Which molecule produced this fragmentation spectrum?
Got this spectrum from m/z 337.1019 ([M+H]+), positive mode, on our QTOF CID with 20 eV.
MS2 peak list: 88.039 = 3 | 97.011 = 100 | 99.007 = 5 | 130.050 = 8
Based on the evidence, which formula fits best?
C16H17FN2O3S
Groups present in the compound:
amide; methoxy; carbamate; benzene ring; thiophene; aryl fluoride
Compound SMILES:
COC(=O)NCCC(=O)N(Cc1cccs1)c1ccc(F)cc1
